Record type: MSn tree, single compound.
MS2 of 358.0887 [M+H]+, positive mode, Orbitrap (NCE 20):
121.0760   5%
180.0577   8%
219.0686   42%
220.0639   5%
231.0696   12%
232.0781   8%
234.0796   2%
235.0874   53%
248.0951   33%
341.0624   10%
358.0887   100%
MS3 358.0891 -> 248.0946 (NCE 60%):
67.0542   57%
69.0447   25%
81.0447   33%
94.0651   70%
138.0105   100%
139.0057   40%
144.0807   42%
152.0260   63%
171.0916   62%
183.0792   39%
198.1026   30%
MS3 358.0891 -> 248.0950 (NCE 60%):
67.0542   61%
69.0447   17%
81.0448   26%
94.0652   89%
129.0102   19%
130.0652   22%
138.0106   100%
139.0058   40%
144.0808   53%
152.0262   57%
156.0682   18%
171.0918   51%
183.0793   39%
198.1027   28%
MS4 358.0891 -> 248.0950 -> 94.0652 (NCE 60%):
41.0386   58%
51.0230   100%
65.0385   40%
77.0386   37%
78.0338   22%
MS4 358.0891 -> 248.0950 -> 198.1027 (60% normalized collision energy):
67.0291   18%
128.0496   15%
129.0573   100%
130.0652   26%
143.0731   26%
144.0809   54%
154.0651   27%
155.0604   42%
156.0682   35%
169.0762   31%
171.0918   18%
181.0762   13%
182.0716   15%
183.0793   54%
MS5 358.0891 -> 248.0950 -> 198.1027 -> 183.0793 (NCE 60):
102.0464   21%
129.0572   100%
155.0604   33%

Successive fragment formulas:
C17H17ClN5S+ -(C4H2N2S)-> C13H15ClN3+ -(C7H7ClN2)-> C6H8N+
C17H17ClN5S+ -(C4H2N2S)-> C13H15ClN3+ -(CH3Cl)-> C12H12N3+ -(CH3)-> C11H9N3+
{"formula": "C17H16ClN5S", "smiles": "CC(C)c1c(NCc2nc(C#N)cs2)cnn1-c1ccccc1Cl"}
